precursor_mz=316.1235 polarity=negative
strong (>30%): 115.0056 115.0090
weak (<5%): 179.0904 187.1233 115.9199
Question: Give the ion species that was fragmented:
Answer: [M-H]-
Question: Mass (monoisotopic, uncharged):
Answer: 317.1310
Question: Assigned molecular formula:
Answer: C15H19N5OS
Question: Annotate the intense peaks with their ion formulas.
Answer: 115.0090 C2H3N4S-
Question: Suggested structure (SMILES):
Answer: Cc1cc(C)c(N2CCC(Sc3nnc(N)[nH]3)C2=O)c(C)c1
Question: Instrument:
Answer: Bruker timsTOF Pro 2
Question: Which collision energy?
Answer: 20/40/60 eV combined
Question: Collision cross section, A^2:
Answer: 204.9
